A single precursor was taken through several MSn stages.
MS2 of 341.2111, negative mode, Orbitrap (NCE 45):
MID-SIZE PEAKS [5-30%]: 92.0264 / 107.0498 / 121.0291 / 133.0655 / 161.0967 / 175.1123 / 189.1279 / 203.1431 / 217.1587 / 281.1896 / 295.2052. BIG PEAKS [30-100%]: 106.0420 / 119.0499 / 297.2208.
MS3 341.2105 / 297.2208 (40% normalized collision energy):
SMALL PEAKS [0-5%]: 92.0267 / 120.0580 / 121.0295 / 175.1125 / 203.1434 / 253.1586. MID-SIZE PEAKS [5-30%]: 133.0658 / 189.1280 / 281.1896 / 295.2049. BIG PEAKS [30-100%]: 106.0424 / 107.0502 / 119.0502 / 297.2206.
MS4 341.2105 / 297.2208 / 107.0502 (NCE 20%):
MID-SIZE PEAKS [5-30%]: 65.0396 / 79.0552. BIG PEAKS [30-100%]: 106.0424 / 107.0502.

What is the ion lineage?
C22H29O3-, minus CO2 gives C21H29O-, minus C14H22 gives C7H7O-
1. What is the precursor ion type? [M-H]-
2. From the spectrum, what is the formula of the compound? C22H30O3
3. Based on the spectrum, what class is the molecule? Benzenoids > Benzene and substituted derivatives > Benzoic acids and derivatives
4. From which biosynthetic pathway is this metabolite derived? Polyketides; Aromatic polyketides
5. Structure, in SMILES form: C=CCC=CCC=CCCCCCCCc1cccc(O)c1C(=O)O
6. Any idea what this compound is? 2-Hydroxy-6-pentadeca-8,11,14-trienylbenzoic acid
7. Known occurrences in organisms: Anacardium occidentale
